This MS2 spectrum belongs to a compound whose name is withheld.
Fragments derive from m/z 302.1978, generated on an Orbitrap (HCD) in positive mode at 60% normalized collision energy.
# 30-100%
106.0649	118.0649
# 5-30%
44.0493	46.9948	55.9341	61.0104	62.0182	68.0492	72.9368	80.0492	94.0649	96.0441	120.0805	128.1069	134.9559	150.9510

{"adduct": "[M+H]+", "neutral_mass": "301.1903", "precursor_ion": "C16H24N5O+", "fragments": "106.0649 C7H8N+; 96.0441 C5H6NO+; 94.0649 C6H8N+; 80.0492 C5H6N+; 44.0493 C2H6N+", "formula": "C16H23N5O", "rdbe": "8", "groups": "methoxy; tertiary amine; pyridine; piperidine", "smiles": "C1CN(Cc2cn(CCc3ccccn3)nn2)CCC1OC"}
